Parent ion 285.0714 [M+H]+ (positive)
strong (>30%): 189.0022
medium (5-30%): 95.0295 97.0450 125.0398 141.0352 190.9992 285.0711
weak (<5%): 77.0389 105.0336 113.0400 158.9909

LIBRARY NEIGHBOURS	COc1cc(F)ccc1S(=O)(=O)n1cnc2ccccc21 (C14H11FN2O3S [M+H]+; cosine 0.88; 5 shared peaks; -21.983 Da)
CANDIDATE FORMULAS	C12H13FN2O3S (+3.6 ppm), C10H15F2O5P (+5.7 ppm), C15H9F5 (+5.9 ppm), C14H11F3O3 (-6.7 ppm), C9H14F6OS (-10.0 ppm); 49 CHNOPSFCl formulas within 10 ppm
FORMULA	C12H13FN2O3S
FRAGMENTS	189.0022 C7H6FO3S+; 125.0398 C7H6FO+; 97.0450 C6H6F+; 95.0295 C6H4F+
DIAGNOSTIC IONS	77.0389 = phenyl
SMILES	O=S(=O)(c1cc(F)ccc1OC)n1nc(C)cc1C
INSTRUMENT	Bruker timsTOF Pro 2
COLLISION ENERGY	20 eV
CCS	153.7
